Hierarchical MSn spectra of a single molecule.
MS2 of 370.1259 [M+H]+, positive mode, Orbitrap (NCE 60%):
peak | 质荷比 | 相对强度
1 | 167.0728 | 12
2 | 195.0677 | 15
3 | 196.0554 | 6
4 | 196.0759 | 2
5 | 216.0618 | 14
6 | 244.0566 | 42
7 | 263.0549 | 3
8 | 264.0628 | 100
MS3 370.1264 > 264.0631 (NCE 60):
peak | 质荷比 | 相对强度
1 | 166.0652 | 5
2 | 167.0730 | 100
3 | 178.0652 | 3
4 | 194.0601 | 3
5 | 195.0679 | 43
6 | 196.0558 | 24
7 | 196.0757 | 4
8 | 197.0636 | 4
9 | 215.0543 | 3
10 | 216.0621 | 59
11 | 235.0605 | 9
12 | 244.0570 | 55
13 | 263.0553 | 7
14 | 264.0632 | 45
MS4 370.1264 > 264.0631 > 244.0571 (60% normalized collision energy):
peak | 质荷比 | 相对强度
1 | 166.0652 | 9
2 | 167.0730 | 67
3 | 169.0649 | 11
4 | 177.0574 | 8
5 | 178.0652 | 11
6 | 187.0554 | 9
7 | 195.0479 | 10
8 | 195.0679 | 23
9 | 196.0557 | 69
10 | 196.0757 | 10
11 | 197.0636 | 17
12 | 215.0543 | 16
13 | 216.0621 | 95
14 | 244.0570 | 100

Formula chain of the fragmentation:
C18H19F3NO4+ -(C4H10O3)-> C14H9F3NO+ -(FH)-> C14H8F2NO+
Elemental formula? C18H18F3NO4. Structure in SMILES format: C(F)(F)(F)c1cccc(Nc2ccccc2C(=O)OCCOCCO)c1. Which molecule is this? Etofenamate.
